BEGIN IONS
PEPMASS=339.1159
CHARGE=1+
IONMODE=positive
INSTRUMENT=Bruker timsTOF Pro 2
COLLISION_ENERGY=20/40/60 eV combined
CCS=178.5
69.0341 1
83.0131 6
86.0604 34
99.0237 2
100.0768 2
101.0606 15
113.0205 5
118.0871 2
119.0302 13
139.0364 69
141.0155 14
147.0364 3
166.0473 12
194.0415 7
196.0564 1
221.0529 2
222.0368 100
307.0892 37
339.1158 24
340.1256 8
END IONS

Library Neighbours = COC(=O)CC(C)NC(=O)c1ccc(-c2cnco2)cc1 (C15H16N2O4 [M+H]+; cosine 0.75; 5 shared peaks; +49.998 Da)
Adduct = [M+H]+
Candidate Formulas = C11H19F5N2O2S (-0.3 ppm), C16H16F2N2O4 (+2.4 ppm), C8H20F2N4O6S (+4.3 ppm); 82 CHNOPSFCl formulas within 10 ppm
Formula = C16H16F2N2O4
Fragments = 307.0892 C15H13F2N2O3+; 222.0368 C11H6F2NO2+; 86.0604 C4H8NO+
Groups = ester, amide, methoxy, benzene ring, aryl fluoride
Smiles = COC(=O)CCCNC(=O)Cc1coc(-c2ccc(F)c(F)c2)n1
